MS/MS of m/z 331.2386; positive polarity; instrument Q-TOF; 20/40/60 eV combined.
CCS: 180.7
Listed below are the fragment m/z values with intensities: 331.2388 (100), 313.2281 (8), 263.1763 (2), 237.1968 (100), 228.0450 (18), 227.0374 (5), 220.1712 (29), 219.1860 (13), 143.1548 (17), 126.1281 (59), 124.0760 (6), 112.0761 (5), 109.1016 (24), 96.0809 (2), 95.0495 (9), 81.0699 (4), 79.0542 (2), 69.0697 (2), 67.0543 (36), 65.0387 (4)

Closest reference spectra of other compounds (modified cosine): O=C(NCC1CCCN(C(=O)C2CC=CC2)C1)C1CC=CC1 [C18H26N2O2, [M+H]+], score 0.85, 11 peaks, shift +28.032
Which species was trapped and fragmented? [M+H]+
Neutral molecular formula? C20H30N2O2
Write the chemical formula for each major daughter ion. 237.1968 C14H25N2O+, 220.1712 C14H22NO+, 126.1281 C8H16N+, 109.1016 C8H13+, 67.0543 C5H7+
The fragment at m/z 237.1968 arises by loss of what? C6H6O
Calc. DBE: 7
Q: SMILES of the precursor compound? O=C(NCC1CCC(CNC(=O)C2CC=CC2)CC1)C1CC=CC1
Which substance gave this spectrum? N-[(4-{[(cyclopent-3-en-1-yl)formamido]methyl}cyclohexyl)methyl]cyclopent-3-ene-1-carboxamide
